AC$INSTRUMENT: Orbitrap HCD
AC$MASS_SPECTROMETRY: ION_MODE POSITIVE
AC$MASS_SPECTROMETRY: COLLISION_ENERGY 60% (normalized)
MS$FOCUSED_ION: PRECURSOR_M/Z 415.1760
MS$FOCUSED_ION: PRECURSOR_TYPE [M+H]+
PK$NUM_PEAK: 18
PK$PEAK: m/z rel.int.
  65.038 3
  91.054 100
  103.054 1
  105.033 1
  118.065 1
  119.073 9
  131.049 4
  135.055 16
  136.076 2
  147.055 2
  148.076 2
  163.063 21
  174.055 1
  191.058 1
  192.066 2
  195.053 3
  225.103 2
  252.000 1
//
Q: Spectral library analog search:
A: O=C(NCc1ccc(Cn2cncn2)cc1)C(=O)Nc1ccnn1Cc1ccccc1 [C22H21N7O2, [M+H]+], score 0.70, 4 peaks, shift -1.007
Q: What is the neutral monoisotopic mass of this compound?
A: 414.1692
Q: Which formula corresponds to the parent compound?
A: C24H22N4O3
Q: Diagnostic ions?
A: 91.054 = benzyl/tropylium
Q: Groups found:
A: amide, carbamate, benzene ring, pyridine
Q: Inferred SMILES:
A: CC(NC(=O)OCc1ccccc1)c1ccc(C(=O)Nc2ccnc3[nH]ccc23)cc1
